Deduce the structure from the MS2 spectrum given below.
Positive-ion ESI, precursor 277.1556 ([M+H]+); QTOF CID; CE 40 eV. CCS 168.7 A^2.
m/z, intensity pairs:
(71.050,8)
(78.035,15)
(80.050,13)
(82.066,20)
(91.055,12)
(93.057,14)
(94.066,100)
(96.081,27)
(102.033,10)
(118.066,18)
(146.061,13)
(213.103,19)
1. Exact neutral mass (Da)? 276.1474
2. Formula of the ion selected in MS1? C15H21N2O3+
3. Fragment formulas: 213.103 C13H13N2O+; 146.061 C9H8NO+; 118.066 C8H8N+; 96.081 C6H10N+; 94.066 C6H8N+; 93.057 C6H7N+; 82.066 C5H8N+; 78.035 C5H4N+
4. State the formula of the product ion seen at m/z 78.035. C5H4N+
5. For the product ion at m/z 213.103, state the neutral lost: C2H8O2
6. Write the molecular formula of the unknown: C15H20N2O3
7. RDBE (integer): 7
8. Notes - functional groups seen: methoxy, tertiary amine, nitrile, benzene ring, pyrrolidine
9. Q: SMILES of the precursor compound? COC1CN(CCOc2cccc(C#N)c2)CC1OC
